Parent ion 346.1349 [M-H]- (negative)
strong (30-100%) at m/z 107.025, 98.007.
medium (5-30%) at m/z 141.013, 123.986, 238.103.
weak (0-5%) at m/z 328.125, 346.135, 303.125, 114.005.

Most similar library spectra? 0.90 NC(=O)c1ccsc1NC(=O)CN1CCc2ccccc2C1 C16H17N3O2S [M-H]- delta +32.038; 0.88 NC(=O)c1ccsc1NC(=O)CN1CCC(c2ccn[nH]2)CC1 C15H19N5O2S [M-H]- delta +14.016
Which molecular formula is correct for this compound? C16H21N5O2S
Fragmentation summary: 141.013 C5H5N2OS-, 123.986 C5H2NOS-, 98.007 C4H4NS-
Give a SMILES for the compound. Cn1cc(C2CCN(CC(=O)Nc3sccc3C(N)=O)CC2)cn1
MS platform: Bruker timsTOF Pro 2
CE: 40 eV
CCS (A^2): 180.5
